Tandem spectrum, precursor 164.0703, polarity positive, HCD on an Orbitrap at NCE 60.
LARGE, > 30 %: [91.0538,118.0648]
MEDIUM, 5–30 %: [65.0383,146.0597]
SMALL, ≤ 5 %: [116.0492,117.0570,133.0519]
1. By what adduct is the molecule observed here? [M+H]+
2. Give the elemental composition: C9H9NO2
3. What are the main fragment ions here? 146.0597 C9H8NO+; 118.0648 C8H8N+; 117.0570 C8H7N+; 116.0492 C8H6N+; 91.0538 C7H7+
4. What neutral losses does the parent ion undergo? H2O (water) to 146.0597; CH2O2 (formic acid (or H2O + CO)) to 118.0648
5. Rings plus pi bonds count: 6
6. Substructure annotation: carboxylic acid, aniline nitrogen, benzene ring
7. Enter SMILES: O=C(O)c1cccc2c1NCC2
